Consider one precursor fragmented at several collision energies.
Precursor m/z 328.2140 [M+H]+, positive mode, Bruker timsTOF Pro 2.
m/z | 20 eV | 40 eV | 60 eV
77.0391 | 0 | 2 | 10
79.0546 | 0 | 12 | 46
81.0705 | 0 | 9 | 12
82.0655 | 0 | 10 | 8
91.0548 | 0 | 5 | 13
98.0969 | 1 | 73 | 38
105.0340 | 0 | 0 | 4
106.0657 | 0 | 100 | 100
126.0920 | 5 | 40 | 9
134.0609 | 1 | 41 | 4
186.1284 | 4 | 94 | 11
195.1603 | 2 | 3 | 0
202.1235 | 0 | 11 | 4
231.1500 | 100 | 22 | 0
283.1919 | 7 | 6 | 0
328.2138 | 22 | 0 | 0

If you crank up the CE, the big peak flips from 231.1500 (C14H19N2O+) to 106.0657 (C7H8N+).
1. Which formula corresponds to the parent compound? C18H25N5O
2. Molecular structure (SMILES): Cc1nc(C)n(CC2CCCCN2C(C(N)=O)c2ccccc2)n1
